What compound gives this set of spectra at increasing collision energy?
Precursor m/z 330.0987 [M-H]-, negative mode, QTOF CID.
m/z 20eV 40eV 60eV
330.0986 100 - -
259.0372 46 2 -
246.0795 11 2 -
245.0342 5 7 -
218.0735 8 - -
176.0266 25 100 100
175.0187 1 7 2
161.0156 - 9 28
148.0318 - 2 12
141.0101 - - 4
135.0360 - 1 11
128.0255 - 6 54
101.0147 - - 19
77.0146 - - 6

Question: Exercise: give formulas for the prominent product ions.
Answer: 246.0795 C11H9FN5O-; 148.0318 C7H3FN3-
Question: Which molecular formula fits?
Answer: C13H13F4N5O
Question: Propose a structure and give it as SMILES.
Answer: CC(C)n1nnnc1-c1ccc(NC(=O)CC(F)(F)F)cc1F
Question: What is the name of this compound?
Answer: 3,3,3-trifluoro-N-{3-fluoro-4-[1-(propan-2-yl)-1H-1,2,3,4-tetrazol-5-yl]phenyl}propanamide
